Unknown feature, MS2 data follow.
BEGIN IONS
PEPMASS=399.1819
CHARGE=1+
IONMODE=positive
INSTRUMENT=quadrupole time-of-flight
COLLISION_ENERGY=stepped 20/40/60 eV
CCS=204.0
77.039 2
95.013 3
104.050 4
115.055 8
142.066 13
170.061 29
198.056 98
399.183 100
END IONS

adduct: [M+H]+
formula: C24H22N4O2
smiles: O=C(c1ccc(Oc2ccccc2)nc1)N1CCC(c2nc3ccccc3[nH]2)CC1
